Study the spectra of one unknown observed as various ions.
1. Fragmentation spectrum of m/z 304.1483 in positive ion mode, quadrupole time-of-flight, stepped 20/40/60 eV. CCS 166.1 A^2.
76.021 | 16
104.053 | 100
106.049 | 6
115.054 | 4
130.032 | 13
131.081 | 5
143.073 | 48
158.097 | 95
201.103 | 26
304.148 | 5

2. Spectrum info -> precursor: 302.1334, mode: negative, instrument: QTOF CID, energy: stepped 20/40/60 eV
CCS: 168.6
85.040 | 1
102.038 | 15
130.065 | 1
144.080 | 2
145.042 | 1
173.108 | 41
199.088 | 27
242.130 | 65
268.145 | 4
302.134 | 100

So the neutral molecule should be 303.1410 from 304.1483 as [M+H]+, 303.1407 from 302.1334 as [M-H]-.
1. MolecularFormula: C16H21N3OS
2. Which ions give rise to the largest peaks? from the [M+H]+ precursor, 201.103 C12H13N2O+; 158.097 C11H12N+; 143.073 C10H9N+; 104.053 C4H10NS+; 76.021 C2H6NS+
3. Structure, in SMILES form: [nH]1cc(CCNC(=O)N2CCSCC2)c2c(C)cccc12
